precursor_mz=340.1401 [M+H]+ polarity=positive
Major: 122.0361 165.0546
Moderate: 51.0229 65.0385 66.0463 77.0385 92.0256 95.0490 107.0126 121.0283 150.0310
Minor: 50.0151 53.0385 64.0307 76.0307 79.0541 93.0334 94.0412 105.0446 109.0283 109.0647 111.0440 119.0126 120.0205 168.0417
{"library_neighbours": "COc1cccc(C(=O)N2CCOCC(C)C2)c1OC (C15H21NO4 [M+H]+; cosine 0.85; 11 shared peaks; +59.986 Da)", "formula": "C17H17N5O3", "precursor_ion": "C17H18N5O3+", "diagnostic_ions": "77.0385 = phenyl", "smiles": "COc1cccc(C(=O)Nc2ccc(C)c(-n3cnnn3)c2)c1OC", "instrument": "Orbitrap ID-X, MSn scans merged into one pseudo-MS2", "collision_energy": "stepped or merged NCE 15/20/40/60"}
